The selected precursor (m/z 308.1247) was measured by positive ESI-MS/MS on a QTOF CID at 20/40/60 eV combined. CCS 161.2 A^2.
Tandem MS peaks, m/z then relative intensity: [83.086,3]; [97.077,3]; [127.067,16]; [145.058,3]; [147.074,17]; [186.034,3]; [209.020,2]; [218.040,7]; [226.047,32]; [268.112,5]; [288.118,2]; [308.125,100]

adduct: [M+H]+
formula: C12H19F2N3O2S
groups: sulfonamide; pyrrolidine; pyrazole
smiles: Cc1nn(C)c(S(=O)(=O)N2CCCC2(C)C)c1C(F)F
